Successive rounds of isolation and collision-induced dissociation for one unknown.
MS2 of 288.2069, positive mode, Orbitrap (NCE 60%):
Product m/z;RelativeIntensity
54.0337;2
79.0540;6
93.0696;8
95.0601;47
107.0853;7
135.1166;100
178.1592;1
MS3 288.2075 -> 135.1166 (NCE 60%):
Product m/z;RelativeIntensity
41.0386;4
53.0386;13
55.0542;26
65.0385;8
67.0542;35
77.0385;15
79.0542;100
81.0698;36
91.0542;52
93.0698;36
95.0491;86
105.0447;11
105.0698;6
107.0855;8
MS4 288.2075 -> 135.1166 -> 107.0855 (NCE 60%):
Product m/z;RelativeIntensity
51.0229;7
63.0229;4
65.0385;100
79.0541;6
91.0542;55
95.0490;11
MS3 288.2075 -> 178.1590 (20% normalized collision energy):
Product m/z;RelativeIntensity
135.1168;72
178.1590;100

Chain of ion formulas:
C17H26N3O+ -(C7H11N3O)-> C10H15+ -(C2H4)-> C8H11+
C17H26N3O+ -(C5H6N2O)-> C12H20N+
1. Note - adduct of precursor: [M+H]+
2. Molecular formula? C17H25N3O
3. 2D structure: CN(Cc1nccn1C)C(=O)C12CC3CC(CC(C3)C1)C2
